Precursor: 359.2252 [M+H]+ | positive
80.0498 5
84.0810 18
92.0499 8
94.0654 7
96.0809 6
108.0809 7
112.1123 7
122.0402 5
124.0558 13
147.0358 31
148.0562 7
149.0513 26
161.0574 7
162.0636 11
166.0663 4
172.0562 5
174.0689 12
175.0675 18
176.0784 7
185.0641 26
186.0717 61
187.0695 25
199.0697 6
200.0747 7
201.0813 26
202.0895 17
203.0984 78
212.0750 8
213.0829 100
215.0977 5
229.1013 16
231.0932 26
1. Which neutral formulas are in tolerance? C20H27FN4O (+2.9 ppm), C16H32F2O6 (+3.4 ppm), C10H25F3N10O (+4.0 ppm), C15H27F5N4 (+6.5 ppm); 33 CHNOPSFCl formulas within 10 ppm
2. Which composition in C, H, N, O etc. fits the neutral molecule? C20H27FN4O
3. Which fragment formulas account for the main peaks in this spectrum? 231.0932 C13H12FN2O+; 213.0829 C13H10FN2+; 203.0984 C12H12FN2+; 201.0813 C12H10FN2+; 186.0717 C12H9FN+; 185.0641 C12H8FN+; 149.0513 C8H6FN2+; 147.0358 C8H4FN2+
4. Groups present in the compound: amide, tertiary amine, aniline nitrogen, nitrile, benzene ring, piperidine, pyrrolidine
5. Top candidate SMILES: N#Cc1cc(F)ccc1N1CCC(C(=O)NCCCN2CCCC2)CC1
6. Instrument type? Bruker timsTOF Pro 2
7. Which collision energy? 60 eV
8. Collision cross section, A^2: 185.1
